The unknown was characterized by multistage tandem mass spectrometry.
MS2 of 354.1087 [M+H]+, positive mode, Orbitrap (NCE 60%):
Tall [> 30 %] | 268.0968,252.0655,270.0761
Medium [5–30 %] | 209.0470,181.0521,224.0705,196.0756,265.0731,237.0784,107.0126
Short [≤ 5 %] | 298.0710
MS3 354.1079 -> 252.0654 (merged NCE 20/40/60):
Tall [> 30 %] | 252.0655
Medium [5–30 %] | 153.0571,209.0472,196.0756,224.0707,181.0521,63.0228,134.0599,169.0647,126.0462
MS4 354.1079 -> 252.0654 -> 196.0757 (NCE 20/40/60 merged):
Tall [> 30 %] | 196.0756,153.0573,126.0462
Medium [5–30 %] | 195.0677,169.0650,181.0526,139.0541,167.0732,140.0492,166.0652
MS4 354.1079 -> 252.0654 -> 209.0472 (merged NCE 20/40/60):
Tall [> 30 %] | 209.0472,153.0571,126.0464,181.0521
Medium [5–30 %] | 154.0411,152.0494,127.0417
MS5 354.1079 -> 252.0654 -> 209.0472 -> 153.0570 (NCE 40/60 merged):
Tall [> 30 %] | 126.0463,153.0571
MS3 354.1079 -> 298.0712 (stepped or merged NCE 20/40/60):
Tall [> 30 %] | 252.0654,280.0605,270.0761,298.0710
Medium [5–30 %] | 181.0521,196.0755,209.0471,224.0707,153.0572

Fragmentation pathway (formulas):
C18H16N3O5+ -(C2H4N2)-> C16H12NO5+
Formula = C18H15N3O5
Smiles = COc1cccc(-c2c(C(=O)O)nnn2-c2ccc3c(c2)OCCO3)c1
